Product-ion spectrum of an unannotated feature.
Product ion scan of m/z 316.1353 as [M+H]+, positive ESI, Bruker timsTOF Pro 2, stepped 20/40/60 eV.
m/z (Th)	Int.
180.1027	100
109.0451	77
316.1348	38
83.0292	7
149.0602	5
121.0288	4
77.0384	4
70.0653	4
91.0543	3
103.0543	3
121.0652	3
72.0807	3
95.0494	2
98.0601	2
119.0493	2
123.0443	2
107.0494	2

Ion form [M+H]+; neutral M computed as 316.1353 - 1.0073 = 315.1280.
Taking C18H18FNO3 from the 42 candidates at 10 ppm (+3.0 ppm error, RDBE 10).
Going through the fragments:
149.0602 C9H9O2+, loss of C9H10FNO
121.0288 C7H5O2+, loss of C11H14FNO
109.0451 C7H6F+, loss of C11H13NO3; fluorobenzyl
91.0543 C7H7+, loss of C11H12FNO3; benzyl/tropylium
77.0384 C6H5+, loss of C12H14FNO3; phenyl
70.0653 C4H8N+, loss of C14H11FO3
Fragment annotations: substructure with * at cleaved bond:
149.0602 *CC1COc2ccccc2O1
121.0288 *COc1ccccc1O*
109.0451 *Cc1cccc(F)c1
91.0543 *Cc1cccc(*)c1
Conclusion: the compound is CN(CC1COc2ccccc2O1)C(=O)Cc1cccc(F)c1, formula C18H18FNO3.
